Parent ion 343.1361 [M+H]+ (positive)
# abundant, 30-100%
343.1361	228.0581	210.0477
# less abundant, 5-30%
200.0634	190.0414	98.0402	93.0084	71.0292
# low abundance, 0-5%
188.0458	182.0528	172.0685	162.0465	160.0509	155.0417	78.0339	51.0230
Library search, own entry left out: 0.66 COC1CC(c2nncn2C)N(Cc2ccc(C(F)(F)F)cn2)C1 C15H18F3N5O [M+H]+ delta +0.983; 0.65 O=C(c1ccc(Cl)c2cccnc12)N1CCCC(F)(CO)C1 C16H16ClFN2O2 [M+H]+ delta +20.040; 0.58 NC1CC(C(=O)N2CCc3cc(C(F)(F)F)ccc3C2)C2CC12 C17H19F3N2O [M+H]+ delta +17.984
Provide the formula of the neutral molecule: C18H16F2N4O
Can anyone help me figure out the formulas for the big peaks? 210.0477 C9H6F2N3O+; 190.0414 C9H5FN3O+; 162.0465 C8H5FN3+
Molecular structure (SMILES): Cc1cc(C(F)F)n2ncc(C(=O)N3CCc4ccccc4C3)c2n1
MS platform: Orbitrap ID-X
Energy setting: stepped or merged NCE 15/20/30/60
